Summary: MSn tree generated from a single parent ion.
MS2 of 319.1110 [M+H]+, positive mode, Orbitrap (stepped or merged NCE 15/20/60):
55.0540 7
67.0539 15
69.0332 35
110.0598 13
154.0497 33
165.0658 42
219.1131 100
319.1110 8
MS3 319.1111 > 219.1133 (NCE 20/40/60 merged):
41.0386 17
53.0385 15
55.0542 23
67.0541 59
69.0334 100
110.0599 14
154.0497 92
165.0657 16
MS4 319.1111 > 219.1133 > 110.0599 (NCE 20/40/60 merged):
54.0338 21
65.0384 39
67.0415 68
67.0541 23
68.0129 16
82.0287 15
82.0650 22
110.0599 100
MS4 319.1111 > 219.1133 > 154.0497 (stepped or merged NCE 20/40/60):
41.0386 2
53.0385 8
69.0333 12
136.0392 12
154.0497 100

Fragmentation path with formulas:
C16H19N2O3S+ -(C4H4OS)-> C12H15N2O2+ -(C6H7NO)-> C6H8NO+
What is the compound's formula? C16H18N2O3S. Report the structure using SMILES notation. C1(c2cc(C(=O)N3CCC(Oc4ccsc4)CC3)no2)CC1.
